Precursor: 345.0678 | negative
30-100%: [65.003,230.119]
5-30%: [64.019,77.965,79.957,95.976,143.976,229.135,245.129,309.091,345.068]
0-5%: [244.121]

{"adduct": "[M-H]-", "candidate_formulas": "C16H10N8S (+0.5 ppm), C17H15ClF4O (+0.9 ppm), C14H19ClN2O4S (-1.0 ppm), C15H11F5N2O2 (+2.9 ppm), C15H15ClN6S (-4.8 ppm); 60 CHNOPSFCl formulas within 5 ppm", "formula": "C14H19ClN2O4S", "smiles": "C12CCC(C1)C(C(C)NC(=O)c1cc(S(N)(=O)=O)c(Cl)o1)C2", "instrument": "Orbitrap ID-X, MSn scans merged into one pseudo-MS2", "collision_energy": "stepped or merged NCE 20/30/40/60"}
